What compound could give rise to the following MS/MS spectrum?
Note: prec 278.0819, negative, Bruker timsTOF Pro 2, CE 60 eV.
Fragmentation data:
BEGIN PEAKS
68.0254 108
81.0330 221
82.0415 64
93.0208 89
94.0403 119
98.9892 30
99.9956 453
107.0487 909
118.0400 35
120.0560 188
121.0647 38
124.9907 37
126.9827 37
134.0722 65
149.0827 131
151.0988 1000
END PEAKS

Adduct [M-H]- -> M = 278.0819 + 1.0073 = 279.0892 Da
Accurate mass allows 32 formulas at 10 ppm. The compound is C12H14ClN5O (+1.8 ppm, 8 rings plus double bonds).
Subformula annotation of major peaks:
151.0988 C7H11N4-, loss of C5H2ClNO
149.0827 C7H9N4-, loss of C5H4ClNO
134.0722 C7H8N3-, loss of C5H5ClN2O
120.0560 C6H6N3-, loss of C6H7ClN2O
99.9956 C4H3ClN-, loss of C8H10N4O
94.0403 C4H4N3-, loss of C8H9ClN2O
93.0208 C3HN4-, loss of C9H12ClNO
81.0330 C5H5O-, loss of C7H8ClN5
68.0254 C2H2N3-, loss of C10H11ClN2O
Fragment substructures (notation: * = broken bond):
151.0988 *N1CCCCC1c1nc[nH]n1
149.0827 *N1CCCCC1c1nc[nH]n1
134.0722 *CCCCC(*)c1nc[nH]n1
120.0560 *CCCC(*)c1nc[nH]n1
Note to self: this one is O=C(c1cc(Cl)c[nH]1)N1CCCCC1c1nc[nH]n1, C12H14ClN5O.
